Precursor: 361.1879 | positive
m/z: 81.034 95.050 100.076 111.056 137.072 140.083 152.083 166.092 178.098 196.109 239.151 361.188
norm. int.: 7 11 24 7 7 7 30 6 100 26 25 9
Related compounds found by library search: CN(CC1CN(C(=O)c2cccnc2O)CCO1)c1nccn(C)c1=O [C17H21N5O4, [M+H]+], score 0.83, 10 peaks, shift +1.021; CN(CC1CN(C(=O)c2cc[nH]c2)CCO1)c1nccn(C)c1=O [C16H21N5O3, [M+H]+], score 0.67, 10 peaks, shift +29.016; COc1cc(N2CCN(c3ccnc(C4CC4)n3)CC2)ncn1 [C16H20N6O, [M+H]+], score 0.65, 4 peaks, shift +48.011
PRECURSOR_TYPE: [M+H]+
Formulas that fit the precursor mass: C10H26ClFN8O3 (+1.6 ppm), C18H24N4O4 (+2.4 ppm), C15H28N4O4S (-6.9 ppm); 57 CHNOPSFCl formulas within 10 ppm
Provide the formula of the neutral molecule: C18H24N4O4
Identify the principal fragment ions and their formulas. 196.109 C9H14N3O2+, 178.098 C9H12N3O+, 152.083 C7H10N3O+
Double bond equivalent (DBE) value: 9
Translate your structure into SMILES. CN(CC1CN(C(=O)CCc2ccoc2)CCO1)c1nccn(C)c1=O
Instrument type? Bruker timsTOF Pro 2
Energy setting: 40 eV
Collision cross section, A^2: 178.2
